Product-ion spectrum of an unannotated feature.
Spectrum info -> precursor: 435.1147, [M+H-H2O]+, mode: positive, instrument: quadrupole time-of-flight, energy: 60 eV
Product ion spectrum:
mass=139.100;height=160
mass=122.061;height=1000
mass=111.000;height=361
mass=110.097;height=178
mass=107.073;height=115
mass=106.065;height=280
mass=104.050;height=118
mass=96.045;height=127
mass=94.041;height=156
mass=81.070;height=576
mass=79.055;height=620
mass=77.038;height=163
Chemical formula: C21H25ClN2O5S
Functional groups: amide; alcohol; aniline nitrogen; sulfonamide; benzene ring; aryl chloride
Identify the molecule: N-(4-hydroxycyclohexyl)-2-[4-(N-methyl-4-chlorobenzenesulfonamido)phenoxy]acetamide
Suggested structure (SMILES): CN(c1ccc(OCC(=O)NC2CCC(O)CC2)cc1)S(=O)(=O)c1ccc(Cl)cc1
